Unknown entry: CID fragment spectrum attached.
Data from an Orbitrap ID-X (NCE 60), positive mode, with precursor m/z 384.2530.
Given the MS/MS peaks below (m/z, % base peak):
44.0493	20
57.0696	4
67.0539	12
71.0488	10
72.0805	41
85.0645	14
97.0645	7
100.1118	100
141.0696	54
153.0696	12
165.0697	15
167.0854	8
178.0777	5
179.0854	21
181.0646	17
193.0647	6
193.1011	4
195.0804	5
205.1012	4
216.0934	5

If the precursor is [M+H]+, then M = 384.2530 - 1.0073 = 383.2457 Da.
Within 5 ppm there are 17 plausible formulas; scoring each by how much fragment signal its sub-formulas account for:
C14H31F2N7O3 +0.2 ppm, 73%
C24H33NO3 -0.8 ppm, 96%
C15H35FN5O3P -1.1 ppm, 58%
C18H34N5O2P +1.9 ppm, 58%
C17H30FN7O2 +3.2 ppm, 58%
C24H33NO3 accounts for the largest share of fragment intensity and is selected (-0.8 ppm, RDBE 9).
Annotated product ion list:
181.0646 C13H9O+, loss of C11H25NO2
179.0854 C14H11+, loss of C10H23NO3
165.0697 C13H9+, loss of C11H25NO3
141.0696 C11H9+, loss of C13H25NO3
100.1118 C6H14N+, loss of C18H20O3
72.0805 C4H10N+, loss of C20H24O3
44.0493 C2H6N+, loss of C22H28O3
Suggested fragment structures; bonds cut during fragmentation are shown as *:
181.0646 *C(=O)C(*)Cc1cccc2ccccc12
165.0697 *CC(*)Cc1cccc2ccccc12
141.0696 *Cc1cccc2ccccc12
100.1118 *CCN(CC)CC
Assigned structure c1ccc2cccc(CC(CC3CCCO3)C(=O)OCCN(CC)CC)c2c1; molecular formula C24H33NO3.
Identify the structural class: Benzenoids / Naphthalenes
